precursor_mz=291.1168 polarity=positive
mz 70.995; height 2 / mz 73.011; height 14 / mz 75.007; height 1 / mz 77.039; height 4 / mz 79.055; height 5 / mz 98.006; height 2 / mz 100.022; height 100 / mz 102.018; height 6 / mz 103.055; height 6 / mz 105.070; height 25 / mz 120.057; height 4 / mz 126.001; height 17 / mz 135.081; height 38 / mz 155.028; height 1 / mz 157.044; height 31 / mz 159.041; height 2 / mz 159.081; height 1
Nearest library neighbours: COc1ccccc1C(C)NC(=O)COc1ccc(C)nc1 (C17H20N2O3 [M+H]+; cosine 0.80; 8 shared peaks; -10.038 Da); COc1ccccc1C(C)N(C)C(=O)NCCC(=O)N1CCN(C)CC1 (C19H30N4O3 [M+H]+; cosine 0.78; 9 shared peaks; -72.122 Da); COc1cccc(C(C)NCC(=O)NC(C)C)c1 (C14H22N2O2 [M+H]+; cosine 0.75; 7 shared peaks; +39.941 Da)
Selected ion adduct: [M+H]+
Formula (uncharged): C15H18N2O2S
Proposed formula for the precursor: C15H19N2O2S+
Key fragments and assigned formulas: 157.044 C6H9N2OS+; 135.081 C9H11O+; 100.022 C4H6NS+
Compound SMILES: COc1ccccc1C(C)N(C)C(=O)c1scnc1C
Which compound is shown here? N-[1-(2-methoxyphenyl)ethyl]-N,4-dimethyl-1,3-thiazole-5-carboxamide
MS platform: Bruker timsTOF Pro 2
Energy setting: 40 eV
Collision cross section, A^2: 165.6
